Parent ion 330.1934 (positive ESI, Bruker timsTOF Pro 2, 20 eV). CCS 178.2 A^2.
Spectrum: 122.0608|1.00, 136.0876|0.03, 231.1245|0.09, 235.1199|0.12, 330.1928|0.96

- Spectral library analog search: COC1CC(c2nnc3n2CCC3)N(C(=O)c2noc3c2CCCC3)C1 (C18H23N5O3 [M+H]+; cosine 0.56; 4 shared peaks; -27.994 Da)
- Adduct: [M+H]+
- Determine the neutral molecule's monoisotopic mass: 329.1852
- Predicted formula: C17H23N5O2
- Which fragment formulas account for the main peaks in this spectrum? 235.1199 C11H15N4O2+; 122.0608 C7H8NO+
- Name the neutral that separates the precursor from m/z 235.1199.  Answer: C6H9N
- Give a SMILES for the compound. COC1CC(c2nnc3n2CCC3)N(C(=O)c2c(C)ccn2C)C1
